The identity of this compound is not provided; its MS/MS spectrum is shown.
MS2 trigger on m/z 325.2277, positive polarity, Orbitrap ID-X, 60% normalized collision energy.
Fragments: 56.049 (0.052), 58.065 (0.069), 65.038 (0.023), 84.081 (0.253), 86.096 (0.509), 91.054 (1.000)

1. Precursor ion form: [M]+
2. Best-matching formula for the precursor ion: C21H29N2O+
3. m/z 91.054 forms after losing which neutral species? C14H22N2O
4. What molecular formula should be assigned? C21H29N2O+
5. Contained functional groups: amide; quaternary ammonium; benzene ring
6. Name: Denatonium
7. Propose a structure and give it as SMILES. CC[N+](CC)(CC(=O)Nc1c(C)cccc1C)Cc1ccccc1
